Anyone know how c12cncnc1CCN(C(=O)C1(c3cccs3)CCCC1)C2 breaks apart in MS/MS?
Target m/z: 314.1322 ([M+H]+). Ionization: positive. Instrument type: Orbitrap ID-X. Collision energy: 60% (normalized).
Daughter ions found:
67.054 45 C5H7+
85.010 7 C4H5S+
91.054 9
97.010 88 C5H5S+
107.060 29 C6H7N2+
119.060 7 C7H7N2+
151.058 100 C9H11S+
162.066 26 C8H8N3O+
